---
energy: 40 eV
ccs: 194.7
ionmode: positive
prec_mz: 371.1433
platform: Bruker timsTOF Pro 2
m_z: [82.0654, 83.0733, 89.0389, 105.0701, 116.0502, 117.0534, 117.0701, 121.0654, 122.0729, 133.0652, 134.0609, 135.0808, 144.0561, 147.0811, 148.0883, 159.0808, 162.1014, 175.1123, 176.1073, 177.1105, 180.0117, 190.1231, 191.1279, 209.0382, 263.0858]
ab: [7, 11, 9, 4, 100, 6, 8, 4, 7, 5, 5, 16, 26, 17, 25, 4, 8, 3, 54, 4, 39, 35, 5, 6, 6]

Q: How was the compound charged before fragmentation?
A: [M+H]+
Q: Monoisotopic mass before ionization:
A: 370.1351
Q: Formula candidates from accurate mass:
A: C20H22N2O3S (+2.5 ppm), C10H20F6N6S (-3.8 ppm), C17H26ClF3OS (+4.1 ppm), C20H25ClF2S (+7.2 ppm), C11H21F2N6O4P (+8.2 ppm); 102 CHNOPSFCl formulas within 10 ppm
Q: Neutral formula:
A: C20H22N2O3S
Q: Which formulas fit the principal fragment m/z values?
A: 180.0117 C8H6NO2S+, 176.1073 C11H14NO+, 116.0502 C8H6N+
Q: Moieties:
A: methoxy, nitrile, sulfonamide, benzene ring, piperidine
Q: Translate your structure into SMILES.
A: COc1cccc(C2CCN(S(=O)(=O)c3ccc(C#N)c(C)c3)CC2)c1
